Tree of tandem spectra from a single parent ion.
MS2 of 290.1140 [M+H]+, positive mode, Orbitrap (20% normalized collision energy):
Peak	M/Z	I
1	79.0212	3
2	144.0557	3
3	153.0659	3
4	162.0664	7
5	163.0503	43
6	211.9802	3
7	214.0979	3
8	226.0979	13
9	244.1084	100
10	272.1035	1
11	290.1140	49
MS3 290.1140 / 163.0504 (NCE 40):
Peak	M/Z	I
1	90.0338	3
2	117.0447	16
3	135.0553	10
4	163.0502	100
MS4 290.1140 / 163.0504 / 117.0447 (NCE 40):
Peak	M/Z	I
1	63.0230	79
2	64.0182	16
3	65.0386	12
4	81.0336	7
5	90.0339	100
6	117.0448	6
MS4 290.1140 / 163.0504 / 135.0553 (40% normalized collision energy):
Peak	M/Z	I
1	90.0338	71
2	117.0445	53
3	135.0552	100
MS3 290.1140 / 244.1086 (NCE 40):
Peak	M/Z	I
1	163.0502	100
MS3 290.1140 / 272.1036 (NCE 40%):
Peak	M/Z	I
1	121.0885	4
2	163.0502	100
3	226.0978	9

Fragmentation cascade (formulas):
C14H16N3O4+, minus CH2O2 gives C13H14N3O2+
C14H16N3O4+, minus H2O gives C14H14N3O3+
Molecular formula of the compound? C14H15N3O4. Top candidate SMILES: O=C(NC1(C(=O)O)CCOCC1)c1cn2ccccc2n1.
